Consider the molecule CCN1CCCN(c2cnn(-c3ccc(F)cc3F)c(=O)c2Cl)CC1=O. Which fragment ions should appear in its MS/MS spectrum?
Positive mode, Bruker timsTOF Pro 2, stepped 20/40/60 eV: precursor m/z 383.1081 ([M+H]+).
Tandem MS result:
72.0809 7 C4H10N+
113.0205 15 C6H3F2+
141.0256 16
142.0471 12
284.0393 45 C12H9ClF2N3O+
298.0557 6 C13H11ClF2N3O+
383.1084 100 C17H18ClF2N4O2+
Collision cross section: 183.4
